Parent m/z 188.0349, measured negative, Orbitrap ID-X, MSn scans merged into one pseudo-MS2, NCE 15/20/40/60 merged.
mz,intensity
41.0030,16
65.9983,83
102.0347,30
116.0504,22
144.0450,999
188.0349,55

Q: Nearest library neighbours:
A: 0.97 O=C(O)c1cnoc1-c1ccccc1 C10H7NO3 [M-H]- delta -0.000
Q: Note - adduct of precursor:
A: [M-H]-
Q: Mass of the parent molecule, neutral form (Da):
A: 189.0426
Q: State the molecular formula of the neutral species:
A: C10H7NO3
Q: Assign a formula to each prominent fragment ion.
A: 144.0450 C9H6NO-
Q: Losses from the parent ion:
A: CO2 (carbon dioxide) to 144.0450
Q: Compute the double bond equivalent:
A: 8
Q: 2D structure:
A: O=C(O)c1cc(=O)c2ccccc2[nH]1
Q: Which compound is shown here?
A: kynurenic acid
Q: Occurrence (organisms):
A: Homo sapiens, Ephedra pachyclada and others
